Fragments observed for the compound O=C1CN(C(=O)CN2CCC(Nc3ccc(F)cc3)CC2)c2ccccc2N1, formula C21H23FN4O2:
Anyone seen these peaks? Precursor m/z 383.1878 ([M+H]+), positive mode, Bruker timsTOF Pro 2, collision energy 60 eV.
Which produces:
92.0505 | 11
96.0818 | 15 [C6H10N+]
106.0660 | 3
118.0534 | 2
119.0614 | 3
131.0621 | 3
132.0686 | 5 [C8H8N2+]
133.0768 | 100
136.0566 | 4 [C8H7FN+]
147.0563 | 2
148.0582 | 3 [C9H7FN+]
159.0558 | 3 [C9H7N2O+]
161.0717 | 33
164.0877 | 9 [C10H11FN+]
